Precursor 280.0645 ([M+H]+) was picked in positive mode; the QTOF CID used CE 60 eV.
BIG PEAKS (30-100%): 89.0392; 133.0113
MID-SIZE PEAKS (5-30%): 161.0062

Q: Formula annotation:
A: C13H13NO4S
Q: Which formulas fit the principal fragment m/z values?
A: 161.0062 C9H5OS+, 133.0113 C8H5S+
Q: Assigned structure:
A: CC(O)(CNC(=O)c1csc2ccccc12)C(=O)O
Q: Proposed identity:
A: 3-[(1-benzothiophen-3-yl)formamido]-2-hydroxy-2-methylpropanoic acid
